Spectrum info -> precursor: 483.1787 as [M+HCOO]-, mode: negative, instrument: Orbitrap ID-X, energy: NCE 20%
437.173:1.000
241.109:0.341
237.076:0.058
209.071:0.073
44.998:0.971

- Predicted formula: C25H22N6O2
- Structure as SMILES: COc1ccccc1-n1nnc(C(=O)NCCc2c[nH]c3ccccc23)c1-c1ccccn1
